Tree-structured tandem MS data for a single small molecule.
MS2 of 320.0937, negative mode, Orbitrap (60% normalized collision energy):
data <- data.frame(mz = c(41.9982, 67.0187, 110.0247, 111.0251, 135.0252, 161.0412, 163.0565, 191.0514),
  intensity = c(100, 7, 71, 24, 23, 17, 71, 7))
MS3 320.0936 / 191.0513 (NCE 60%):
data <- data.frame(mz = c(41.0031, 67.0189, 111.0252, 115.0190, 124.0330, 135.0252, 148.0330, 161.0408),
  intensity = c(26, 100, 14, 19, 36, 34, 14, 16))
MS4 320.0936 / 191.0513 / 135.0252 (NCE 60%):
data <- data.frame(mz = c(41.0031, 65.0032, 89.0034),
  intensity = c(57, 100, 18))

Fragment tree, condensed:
C16H15FNO5-, minus C5H7NO3 gives C11H8FO2-, minus C3H4O gives C8H4FO-
Adduct	[M-H]-
Formula	C16H16FNO5
Smiles	C(Oc1ccc(F)cc1)c1ccc(C(=O)NC(C)CC(=O)O)o1
